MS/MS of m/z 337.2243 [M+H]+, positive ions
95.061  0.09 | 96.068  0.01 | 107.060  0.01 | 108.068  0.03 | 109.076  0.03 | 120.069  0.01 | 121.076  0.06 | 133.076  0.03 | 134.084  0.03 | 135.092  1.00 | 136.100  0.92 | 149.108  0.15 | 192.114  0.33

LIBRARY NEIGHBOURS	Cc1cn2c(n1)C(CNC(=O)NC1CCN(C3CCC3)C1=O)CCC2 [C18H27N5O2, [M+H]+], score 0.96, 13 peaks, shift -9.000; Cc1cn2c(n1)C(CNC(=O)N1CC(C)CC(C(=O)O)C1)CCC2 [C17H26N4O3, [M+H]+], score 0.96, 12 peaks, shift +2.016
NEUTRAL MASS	336.2161
FORMULA	C17H28N4O3
FRAGMENTS	192.114 C10H14N3O+; 149.108 C9H13N2+; 136.100 C8H12N2+; 135.092 C8H11N2+; 95.061 C5H7N2+
SMILES	CCOCC1CN(C(=O)NCC2CCCn3cc(C)nc32)CCO1
NAME	2-(ethoxymethyl)-N-({2-methyl-5H,6H,7H,8H-imidazo[1,2-a]pyridin-8-yl}methyl)morpholine-4-carboxamide
INSTRUMENT	Bruker timsTOF Pro 2
COLLISION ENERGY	60 eV
CCS	185.3
